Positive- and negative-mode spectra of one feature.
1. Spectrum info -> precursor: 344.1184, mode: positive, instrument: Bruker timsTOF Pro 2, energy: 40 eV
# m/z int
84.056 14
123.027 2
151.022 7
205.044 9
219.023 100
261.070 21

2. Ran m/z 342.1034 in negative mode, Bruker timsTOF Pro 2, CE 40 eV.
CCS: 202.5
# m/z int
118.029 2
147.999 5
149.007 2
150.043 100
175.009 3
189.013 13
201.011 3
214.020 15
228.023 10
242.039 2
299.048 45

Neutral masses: 343.1111 from 344.1184 as [M+H]+, 343.1107 from 342.1034 as [M-H]-.
{"formula": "C16H17N5O2S", "fragments": "from the [M+H]+ precursor, 261.070 C13H13N2O2S+, 219.023 C10H7N2O2S+, 205.044 C10H9N2OS+, 84.056 C3H6N3+", "smiles": "CC(C)Oc1ccc(-c2csc(NC(=O)c3cnnn3C)n2)cc1"}
